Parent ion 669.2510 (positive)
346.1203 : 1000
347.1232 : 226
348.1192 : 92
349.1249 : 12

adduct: [2M+Na]+
formula: C15H21N3O3S
instrument: Bruker timsTOF Pro 2
collision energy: 20/40/60 eV combined
ccs: 248.9
